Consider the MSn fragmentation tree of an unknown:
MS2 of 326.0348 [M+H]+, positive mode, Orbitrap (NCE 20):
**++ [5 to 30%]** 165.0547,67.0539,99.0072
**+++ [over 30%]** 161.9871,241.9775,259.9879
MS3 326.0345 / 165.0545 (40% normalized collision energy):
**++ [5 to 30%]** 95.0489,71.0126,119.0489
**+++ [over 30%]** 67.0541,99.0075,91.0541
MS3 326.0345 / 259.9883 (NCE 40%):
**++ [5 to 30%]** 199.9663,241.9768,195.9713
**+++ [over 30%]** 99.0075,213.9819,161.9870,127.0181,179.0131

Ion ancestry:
C15H14Cl2NO3+, minus C6H5Cl2N gives C9H9O3+
C15H14Cl2NO3+, minus C5H6 gives C10H8Cl2NO3+
- Neutral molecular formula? C15H13Cl2NO3
- SMILES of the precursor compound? C(=O)(Nc1ccc(Cl)c(Cl)c1)C1C2C=CC(C2)C1C(=O)O
